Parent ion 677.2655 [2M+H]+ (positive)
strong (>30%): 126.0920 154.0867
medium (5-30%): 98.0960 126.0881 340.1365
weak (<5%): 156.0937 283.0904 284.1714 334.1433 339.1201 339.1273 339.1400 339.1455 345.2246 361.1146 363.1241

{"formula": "C16H22N2O4S", "fragments": "154.0867 C8H12NO2+; 126.0920 C7H12NO+; 98.0960 C6H12N+", "smiles": "O=S(=O)(CC)c1ccc(NC(=O)CN2CCCCCC2=O)cc1", "instrument": "Bruker timsTOF Pro 2", "collision_energy": "20/40/60 eV combined", "ccs": "264.2"}
